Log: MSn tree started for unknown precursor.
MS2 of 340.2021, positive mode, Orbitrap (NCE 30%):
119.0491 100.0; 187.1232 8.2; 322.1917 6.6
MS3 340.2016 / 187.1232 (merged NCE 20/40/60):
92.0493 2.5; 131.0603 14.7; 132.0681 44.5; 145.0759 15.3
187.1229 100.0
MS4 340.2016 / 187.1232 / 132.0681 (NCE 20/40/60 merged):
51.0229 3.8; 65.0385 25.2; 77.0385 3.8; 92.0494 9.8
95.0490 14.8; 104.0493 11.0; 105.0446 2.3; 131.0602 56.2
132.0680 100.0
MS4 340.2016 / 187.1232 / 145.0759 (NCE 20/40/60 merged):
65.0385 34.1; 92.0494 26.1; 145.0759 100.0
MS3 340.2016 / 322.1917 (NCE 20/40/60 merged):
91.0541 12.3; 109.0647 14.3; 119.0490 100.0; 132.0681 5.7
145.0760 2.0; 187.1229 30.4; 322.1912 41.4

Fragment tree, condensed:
C20H26N3O2+, minus C8H11NO2 gives C12H15N2+, minus C4H7 gives C8H8N2+
C20H26N3O2+, minus C8H11NO2 gives C12H15N2+, minus C3H6 gives C9H9N2+
C20H26N3O2+, minus H2O gives C20H24N3O+
1. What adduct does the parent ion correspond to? [M+H]+
2. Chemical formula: C20H25N3O2
3. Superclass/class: Benzenoids > Benzene and substituted derivatives > Anilides
4. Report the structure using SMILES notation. c1ccc(N)c(NC(=O)CCCCCNC(=O)c2ccc(C)cc2)c1
